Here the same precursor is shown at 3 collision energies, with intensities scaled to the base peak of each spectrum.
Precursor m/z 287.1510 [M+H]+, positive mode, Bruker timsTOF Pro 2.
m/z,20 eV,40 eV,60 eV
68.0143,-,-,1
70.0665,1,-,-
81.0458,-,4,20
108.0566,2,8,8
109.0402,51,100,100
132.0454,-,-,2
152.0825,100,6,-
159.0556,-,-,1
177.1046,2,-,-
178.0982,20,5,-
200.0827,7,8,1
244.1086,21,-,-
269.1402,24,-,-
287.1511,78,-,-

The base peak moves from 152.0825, C7H10N3O+, at the lowest energy to 109.0402, C5H5N2O+, at the highest.
FORMULA	C15H18N4O2
NAME	2-[4-(1-methyl-1H-imidazole-4-carbonyl)piperazin-1-yl]phenol
SMILES	Cn1cnc(C(=O)N2CCN(c3ccccc3O)CC2)c1
